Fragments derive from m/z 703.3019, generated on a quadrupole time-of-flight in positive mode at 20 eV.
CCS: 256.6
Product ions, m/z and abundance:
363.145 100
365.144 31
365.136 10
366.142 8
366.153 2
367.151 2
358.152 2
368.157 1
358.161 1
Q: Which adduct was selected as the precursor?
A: [2M+Na]+
Q: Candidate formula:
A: C17H25ClN2O3
